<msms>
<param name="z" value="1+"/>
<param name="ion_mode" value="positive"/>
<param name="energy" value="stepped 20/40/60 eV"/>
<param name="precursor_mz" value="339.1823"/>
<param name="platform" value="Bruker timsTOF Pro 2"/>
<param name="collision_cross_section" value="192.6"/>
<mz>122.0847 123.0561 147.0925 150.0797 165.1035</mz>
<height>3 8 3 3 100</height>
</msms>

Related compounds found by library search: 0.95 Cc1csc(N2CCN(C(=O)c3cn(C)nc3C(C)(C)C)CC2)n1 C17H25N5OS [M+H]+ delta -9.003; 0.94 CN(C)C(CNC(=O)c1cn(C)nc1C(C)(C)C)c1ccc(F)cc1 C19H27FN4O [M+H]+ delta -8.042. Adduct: [M+H]+. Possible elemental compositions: C19H22N4O2 (+2.2 ppm), C15H28ClFN2O3 (-6.6 ppm), C14H20F2N8 (-8.5 ppm), C17H21F3N4 (+9.4 ppm); 38 CHNOPSFCl formulas within 10 ppm. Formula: C19H22N4O2. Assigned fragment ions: 165.1035 C9H13N2O+, 123.0561 C6H7N2O+, 122.0847 C7H10N2+. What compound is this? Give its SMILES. Cn1cc(C(=O)NCc2ncc(-c3ccccc3)o2)c(C(C)(C)C)n1.
